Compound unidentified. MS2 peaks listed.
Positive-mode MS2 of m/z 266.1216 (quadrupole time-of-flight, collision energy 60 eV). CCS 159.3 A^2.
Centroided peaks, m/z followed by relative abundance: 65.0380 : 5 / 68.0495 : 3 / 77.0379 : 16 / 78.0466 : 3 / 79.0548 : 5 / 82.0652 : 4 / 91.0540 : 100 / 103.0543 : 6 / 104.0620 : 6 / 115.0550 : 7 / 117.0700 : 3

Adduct [M+H-H2O]+ -> M = 266.1216 + 17.0033 = 283.1249 Da
Of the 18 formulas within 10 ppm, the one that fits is C14H21NO3S (+2.4 ppm, RDBE 5).
Product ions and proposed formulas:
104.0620 C8H8+, loss of C6H12NO2S
103.0543 C8H7+, loss of C6H13NO2S
91.0540 C7H7+, loss of C7H13NO2S; benzyl/tropylium
82.0652 C5H8N+, loss of C9H12O2S
79.0548 C6H7+, loss of C8H13NO2S
78.0466 C6H6+, loss of C8H14NO2S
77.0379 C6H5+, loss of C8H15NO2S; phenyl
65.0380 C5H5+, loss of C9H15NO2S
These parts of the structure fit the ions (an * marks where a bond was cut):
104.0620 *CCc1ccc(*)cc1
103.0543 *CCc1ccc(*)cc1
91.0540 *Cc1ccc(*)cc1
82.0652 *C1CCN(*)CC1
Note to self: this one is C1CN(S(=O)(=O)c2ccc(CCC)cc2)CCC1O, C14H21NO3S.
Exact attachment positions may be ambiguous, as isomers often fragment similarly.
